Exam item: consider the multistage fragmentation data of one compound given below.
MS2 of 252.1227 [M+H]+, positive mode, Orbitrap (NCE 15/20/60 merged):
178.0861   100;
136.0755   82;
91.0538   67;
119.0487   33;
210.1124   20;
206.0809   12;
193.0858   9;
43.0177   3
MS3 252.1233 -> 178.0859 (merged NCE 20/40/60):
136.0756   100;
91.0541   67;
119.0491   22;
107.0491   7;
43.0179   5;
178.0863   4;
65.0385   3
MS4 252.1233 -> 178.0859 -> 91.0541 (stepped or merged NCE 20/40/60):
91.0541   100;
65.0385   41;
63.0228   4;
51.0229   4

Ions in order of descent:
C13H18NO4+ -(C3H6O2)-> C10H12NO2+ -(C3H5NO2)-> C7H7+
Question: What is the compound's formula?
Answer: C13H17NO4
Question: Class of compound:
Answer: Amino acids, peptides, and analogues
Question: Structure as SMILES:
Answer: CCOC(=O)C(Cc1ccc(O)cc1)NC(C)=O
